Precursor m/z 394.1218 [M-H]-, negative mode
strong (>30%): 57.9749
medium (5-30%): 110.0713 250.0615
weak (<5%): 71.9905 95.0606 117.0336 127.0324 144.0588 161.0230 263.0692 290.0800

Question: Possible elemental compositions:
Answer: C12H20F2N7O4P (+2.1 ppm), C21H21N3O3S (-3.3 ppm), C17H17N9OS (+3.5 ppm), C13H29Cl2FN3O3P (-4.3 ppm); 73 CHNOPSFCl formulas within 5 ppm
Question: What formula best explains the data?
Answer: C21H21N3O3S
Question: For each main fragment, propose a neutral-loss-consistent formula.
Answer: 263.0692 C17H11O3-, 57.9749 CNS-
Question: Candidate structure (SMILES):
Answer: CCC(CC(c1ccccc1)c1c(O)c2ccccc2oc1=O)=NNC(N)=S
Question: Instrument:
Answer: Orbitrap ID-X
Question: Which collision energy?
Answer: NCE 60%
